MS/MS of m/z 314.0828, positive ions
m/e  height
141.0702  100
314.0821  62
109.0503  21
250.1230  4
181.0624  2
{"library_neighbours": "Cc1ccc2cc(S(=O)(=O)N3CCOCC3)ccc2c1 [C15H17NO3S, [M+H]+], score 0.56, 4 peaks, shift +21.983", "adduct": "[M+Na]+", "neutral_mass": "291.0929", "formula": "C15H17NO3S", "fragments": "141.0702 C11H9+, 109.0503 C4H8NNaO+", "smiles": "CNC(=O)C(C)S(=O)(=O)Cc1cccc2ccccc12", "instrument": "Bruker timsTOF Pro 2", "collision_energy": "20 eV", "ccs": "236.1"}
